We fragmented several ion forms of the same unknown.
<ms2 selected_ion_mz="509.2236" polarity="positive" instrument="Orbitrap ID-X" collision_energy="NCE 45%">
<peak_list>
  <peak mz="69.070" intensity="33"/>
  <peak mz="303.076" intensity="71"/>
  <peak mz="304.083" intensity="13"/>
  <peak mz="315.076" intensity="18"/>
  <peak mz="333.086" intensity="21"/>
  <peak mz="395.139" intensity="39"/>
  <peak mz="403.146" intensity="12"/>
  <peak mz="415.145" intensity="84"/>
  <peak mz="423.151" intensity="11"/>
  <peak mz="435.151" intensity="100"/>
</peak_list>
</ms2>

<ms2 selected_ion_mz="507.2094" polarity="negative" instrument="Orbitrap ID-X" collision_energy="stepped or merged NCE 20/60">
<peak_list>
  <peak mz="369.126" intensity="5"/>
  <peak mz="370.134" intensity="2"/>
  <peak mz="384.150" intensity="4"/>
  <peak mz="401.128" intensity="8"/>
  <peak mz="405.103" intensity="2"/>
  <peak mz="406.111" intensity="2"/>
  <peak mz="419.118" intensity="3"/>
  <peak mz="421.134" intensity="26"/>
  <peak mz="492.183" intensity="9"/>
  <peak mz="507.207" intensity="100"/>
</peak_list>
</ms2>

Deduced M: 508.2163 from 509.2236 as [M+H]+; 508.2167 from 507.2094 as [M-H]-.
formula	C24H31ClF2N6O2
fragments	from the [M-H]- precursor, 492.183 C23H27ClF2N6O2-
smiles	CC1CN(c2ncc(Cl)c(Nc3ccc4c(c3)n(CCC(C)(C)O)c(=O)n4C)n2)CC(C)C1(F)F
